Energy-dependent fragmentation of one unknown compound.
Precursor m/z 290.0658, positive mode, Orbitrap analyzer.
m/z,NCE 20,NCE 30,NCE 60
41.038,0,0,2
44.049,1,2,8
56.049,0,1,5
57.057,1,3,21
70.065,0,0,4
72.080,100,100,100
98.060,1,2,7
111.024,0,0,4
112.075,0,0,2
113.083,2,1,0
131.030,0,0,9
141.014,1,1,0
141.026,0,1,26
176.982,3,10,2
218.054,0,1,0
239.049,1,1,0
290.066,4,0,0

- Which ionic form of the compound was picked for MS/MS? [M+H]+
- Peak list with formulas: 72.080 C4H10N+, 57.057 C3H7N+
- Formula: C12H13F2NO3S
- Output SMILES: CN(C(=O)CS(=O)(=O)c1cc(F)ccc1F)C1CC1
